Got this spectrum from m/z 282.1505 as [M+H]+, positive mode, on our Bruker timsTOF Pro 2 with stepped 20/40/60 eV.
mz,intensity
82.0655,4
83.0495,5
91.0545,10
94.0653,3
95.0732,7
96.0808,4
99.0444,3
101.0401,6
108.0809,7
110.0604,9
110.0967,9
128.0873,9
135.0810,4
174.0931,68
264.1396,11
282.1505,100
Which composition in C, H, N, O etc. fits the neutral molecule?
C15H20FNO3
Total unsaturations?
6
Functional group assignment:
carboxylic acid, tertiary amine, benzene ring, pyrrolidine
Putative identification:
3-(fluoromethyl)-1-[2-(3-methylphenoxy)ethyl]pyrrolidine-3-carboxylic acid
Write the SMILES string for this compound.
Cc1cccc(OCCN2CCC(CF)(C(=O)O)C2)c1
